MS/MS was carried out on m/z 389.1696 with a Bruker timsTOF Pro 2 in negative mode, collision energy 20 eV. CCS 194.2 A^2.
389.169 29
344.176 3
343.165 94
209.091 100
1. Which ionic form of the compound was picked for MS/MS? [M+HCOO]-
2. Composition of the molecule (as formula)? C17H23F3N2O2
3. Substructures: alcohol, urea, benzene ring, trifluoromethyl
4. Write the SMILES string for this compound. O=C(NC(CO)Cc1ccccc1)NC1CCCC(C(F)(F)F)C1
